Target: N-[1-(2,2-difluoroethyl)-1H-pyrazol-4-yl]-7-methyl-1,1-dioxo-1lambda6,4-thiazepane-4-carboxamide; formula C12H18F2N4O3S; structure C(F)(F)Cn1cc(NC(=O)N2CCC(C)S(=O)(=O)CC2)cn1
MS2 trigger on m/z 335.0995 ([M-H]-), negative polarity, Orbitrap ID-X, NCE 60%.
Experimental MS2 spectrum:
strong (>30%): 63.9623
medium (5-30%): 64.9702 90.9860
weak (<5%): 41.9983
